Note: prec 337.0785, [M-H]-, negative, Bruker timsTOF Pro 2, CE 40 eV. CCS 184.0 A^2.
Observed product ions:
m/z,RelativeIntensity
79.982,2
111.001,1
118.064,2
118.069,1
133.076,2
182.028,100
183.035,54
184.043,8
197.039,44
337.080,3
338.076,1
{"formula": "C16H19ClN2O2S", "smiles": "CC(c1cccc(S(N)(=O)=O)c1)N(C)Cc1ccc(Cl)cc1"}
